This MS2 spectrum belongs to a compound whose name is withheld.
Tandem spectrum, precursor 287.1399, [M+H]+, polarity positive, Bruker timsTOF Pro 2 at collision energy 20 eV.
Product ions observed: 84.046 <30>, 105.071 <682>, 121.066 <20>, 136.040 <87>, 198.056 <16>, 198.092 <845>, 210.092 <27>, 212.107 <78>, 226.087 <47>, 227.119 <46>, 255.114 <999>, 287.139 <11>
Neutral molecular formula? C16H18N2O3
Any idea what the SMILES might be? COCc1cccc(CNC(=O)c2ccn(C)c(=O)c2)c1
